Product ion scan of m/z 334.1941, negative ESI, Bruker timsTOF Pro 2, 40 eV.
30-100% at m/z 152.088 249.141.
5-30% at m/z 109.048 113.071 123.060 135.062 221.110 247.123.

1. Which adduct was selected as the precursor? [M-H]-
2. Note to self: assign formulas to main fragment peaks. 249.141 C14H18FN2O-, 221.110 C12H14FN2O-, 152.088 C9H11FN-, 135.062 C9H8F-, 123.060 C8H8F-, 113.071 C5H9N2O-, 109.048 C7H6F-
3. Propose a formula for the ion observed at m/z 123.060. C8H8F-
4. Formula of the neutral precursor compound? C18H26FN3O2
5. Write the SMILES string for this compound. CC(C)NC(=O)N1CCCC1C(=O)NCCCc1cccc(F)c1
